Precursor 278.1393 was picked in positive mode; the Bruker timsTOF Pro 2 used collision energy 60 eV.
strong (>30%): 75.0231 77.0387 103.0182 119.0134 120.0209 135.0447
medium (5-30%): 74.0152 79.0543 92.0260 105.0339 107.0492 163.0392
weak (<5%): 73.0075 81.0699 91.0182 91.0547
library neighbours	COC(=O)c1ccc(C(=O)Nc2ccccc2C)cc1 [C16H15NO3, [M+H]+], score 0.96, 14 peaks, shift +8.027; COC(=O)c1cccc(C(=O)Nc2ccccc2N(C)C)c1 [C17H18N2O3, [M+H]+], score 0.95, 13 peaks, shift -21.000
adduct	[M+H]+
candidate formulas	C15H19NO4 (+2.2 ppm), C13H21F2NOS (+3.0 ppm), C9H20N5O3P (+5.9 ppm), C16H20FNS (+7.1 ppm); 16 CHNOPSFCl formulas within 10 ppm
formula	C15H19NO4
fragments	135.0447 C8H7O2+, 120.0209 C7H4O2+, 119.0134 C7H3O2+, 103.0182 C7H3O+, 92.0260 C6H4O+, 79.0543 C6H7+, 77.0387 C6H5+, 75.0231 C6H3+
smiles	COC(=O)c1cccc(C(=O)NC(C)C2CCCO2)c1
name	methyl 3-{[1-(oxolan-2-yl)ethyl]carbamoyl}benzoate
